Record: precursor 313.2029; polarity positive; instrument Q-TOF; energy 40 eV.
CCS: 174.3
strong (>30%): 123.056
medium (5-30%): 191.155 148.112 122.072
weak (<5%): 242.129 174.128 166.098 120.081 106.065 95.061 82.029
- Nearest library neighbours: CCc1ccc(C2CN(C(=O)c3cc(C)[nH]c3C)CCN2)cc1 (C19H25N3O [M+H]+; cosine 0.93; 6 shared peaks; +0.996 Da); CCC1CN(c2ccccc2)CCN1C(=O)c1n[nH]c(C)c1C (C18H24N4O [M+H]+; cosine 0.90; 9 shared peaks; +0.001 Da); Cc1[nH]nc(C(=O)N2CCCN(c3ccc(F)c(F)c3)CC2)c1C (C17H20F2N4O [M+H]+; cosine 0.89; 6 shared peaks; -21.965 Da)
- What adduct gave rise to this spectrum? [M+H]+
- Provide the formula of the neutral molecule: C18H24N4O
- Fragment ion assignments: 191.155 C12H19N2+, 148.112 C10H14N+, 123.056 C6H7N2O+
- Structural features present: amide, aniline nitrogen, benzene ring, piperazine, imidazole
- Structure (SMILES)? C1C(CC)N(C(=O)c2nc(C)[nH]c2C)CCN1c1ccccc1
- Which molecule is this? 1-(2,5-dimethyl-1H-imidazole-4-carbonyl)-2-ethyl-4-phenylpiperazine
